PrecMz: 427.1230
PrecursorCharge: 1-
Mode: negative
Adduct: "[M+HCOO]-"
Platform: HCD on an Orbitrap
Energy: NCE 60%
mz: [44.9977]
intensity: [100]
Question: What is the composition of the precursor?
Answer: C18H18F3N4O5-
Question: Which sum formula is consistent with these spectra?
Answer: C17H17F3N4O3
Question: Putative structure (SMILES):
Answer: O=C(c1cn(-c2cccc(C(F)(F)F)c2)nn1)N1CCOCC12CCOC2
